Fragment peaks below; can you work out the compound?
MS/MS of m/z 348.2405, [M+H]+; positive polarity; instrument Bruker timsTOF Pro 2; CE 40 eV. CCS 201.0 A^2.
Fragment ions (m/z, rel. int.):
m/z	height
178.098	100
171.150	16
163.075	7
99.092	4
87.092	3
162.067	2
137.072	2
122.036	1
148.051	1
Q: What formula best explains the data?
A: C18H29N5O2
Q: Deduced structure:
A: CC(C)(C)c1ncc(NC(=O)N2CCN(C3CCOCC3)CC2)cn1
Q: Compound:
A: N-(2-tert-butylpyrimidin-5-yl)-4-(oxan-4-yl)piperazine-1-carboxamide
